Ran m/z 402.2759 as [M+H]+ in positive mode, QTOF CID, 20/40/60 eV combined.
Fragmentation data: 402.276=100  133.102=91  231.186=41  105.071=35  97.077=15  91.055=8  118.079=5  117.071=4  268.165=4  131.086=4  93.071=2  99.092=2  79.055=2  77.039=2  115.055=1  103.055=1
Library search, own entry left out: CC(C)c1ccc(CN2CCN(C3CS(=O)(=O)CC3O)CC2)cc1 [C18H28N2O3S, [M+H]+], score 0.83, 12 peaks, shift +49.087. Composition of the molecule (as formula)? C23H35N3O3. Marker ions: 91.055 = benzyl/tropylium. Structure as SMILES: CC(C)c1ccc(CN2CCN(CC(=O)N3CCC(C(=O)OC)CC3)CC2)cc1.
